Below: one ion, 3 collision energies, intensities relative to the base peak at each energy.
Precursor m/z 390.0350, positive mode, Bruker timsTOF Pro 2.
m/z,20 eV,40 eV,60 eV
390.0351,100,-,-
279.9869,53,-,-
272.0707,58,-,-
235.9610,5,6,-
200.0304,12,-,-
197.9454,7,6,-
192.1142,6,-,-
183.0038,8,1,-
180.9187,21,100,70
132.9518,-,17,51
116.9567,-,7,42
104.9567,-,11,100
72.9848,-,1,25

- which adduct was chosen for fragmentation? [M+H]+
- Neutral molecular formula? C14H16ClN3O4S2
- Structure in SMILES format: O=S(=O)(NCC1CCC(c2nc(C3CC3)no2)O1)c1ccc(Cl)s1
